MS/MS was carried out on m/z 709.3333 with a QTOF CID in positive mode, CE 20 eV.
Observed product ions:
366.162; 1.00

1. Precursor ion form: [2M+Na]+
2. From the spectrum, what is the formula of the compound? C19H25N3OS
3. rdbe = 9
